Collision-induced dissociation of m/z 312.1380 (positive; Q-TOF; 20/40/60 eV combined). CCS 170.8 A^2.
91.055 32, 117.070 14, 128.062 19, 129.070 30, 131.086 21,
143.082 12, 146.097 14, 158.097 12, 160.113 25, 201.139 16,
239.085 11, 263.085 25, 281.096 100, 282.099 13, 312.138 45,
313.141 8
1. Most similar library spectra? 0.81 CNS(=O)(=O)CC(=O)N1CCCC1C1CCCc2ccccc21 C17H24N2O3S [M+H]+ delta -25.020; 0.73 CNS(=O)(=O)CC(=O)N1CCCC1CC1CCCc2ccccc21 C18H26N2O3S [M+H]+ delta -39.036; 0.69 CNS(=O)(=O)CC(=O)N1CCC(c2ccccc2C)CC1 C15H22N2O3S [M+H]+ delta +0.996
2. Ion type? [M+H]+
3. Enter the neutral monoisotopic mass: 311.1304
4. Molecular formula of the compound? C14H21N3O3S
5. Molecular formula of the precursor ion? C14H22N3O3S+
6. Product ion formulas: 281.096 C13H17N2O3S+; 129.070 C10H9+; 91.055 C7H7+
7. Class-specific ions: 91.055 = benzyl/tropylium
8. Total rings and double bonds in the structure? 6
9. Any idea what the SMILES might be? CNS(=O)(=O)CC(=O)N1CC(CN)C(c2ccccc2)C1
